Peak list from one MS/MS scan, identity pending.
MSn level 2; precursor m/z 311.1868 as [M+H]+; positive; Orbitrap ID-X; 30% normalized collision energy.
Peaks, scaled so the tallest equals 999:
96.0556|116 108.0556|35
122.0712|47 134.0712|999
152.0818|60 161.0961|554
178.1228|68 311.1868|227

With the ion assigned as [M+H]+, the free molecule has mass 311.1868 - 1.0073 = 310.1795.
Candidate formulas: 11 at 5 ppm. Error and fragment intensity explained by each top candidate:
C10H24ClFN8 -0.4 ppm, 36%
C18H22N4O +0.5 ppm, 100%
C8H20F2N10O +1.8 ppm, 39%
C15H23FN4O2 -3.2 ppm, 100%
Tied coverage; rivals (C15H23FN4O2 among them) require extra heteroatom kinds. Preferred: C18H22N4O, +0.5 ppm, RDBE 10.
Here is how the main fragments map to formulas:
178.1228 C11H16NO+, loss of C7H7N3
161.0961 C11H13O+, loss of C7H10N4
134.0712 C7H8N3+, loss of C11H15NO
122.0712 C6H8N3+, loss of C12H15NO
108.0556 C5H6N3+, loss of C13H17NO
96.0556 C4H6N3+, loss of C14H17NO
Which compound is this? N-[1-(4-tert-butylbenzoyl)azetidin-3-yl]pyrimidin-4-amine, C18H22N4O, SMILES CC(C)(C)c1ccc(C(=O)N2CC(Nc3ccncn3)C2)cc1.
